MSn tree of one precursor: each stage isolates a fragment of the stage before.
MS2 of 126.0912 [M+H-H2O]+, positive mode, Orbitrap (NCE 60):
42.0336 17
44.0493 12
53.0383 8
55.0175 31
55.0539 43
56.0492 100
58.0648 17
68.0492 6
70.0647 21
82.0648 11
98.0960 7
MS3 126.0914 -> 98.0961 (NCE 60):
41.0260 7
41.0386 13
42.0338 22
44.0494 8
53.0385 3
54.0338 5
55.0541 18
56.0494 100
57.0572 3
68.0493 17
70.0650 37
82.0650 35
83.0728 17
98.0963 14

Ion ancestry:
C7H12NO+ -(CO)-> C6H12N+
Formula: C7H13NO2
Smiles: CC1NCCCC1C(=O)O
